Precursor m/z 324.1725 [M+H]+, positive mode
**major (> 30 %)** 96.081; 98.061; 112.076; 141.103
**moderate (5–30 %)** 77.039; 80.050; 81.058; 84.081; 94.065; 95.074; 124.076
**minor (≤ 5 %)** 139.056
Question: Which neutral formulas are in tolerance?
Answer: C16H22FN3O3 (+2.2 ppm), C15H27ClFNO3 (-3.5 ppm), C14H22ClN7 (+8.4 ppm), C11H20F3N7O (-9.0 ppm), C14H21F4N3O (+9.7 ppm); 29 CHNOPSFCl formulas within 10 ppm
Question: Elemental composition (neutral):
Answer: C16H22FN3O3
Question: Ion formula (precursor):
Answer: C16H23FN3O3+
Question: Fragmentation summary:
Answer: 141.103 C7H13N2O+, 98.061 C5H8NO+, 96.081 C6H10N+
Question: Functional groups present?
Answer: amide, tertiary amine, benzene ring, piperidine, aryl fluoride
Question: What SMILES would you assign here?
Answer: NC(=O)C1CCN(CC(=O)NCCOc2cccc(F)c2)CC1
Question: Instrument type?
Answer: Bruker timsTOF Pro 2
Question: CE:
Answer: 60 eV
Question: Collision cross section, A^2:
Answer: 177.2
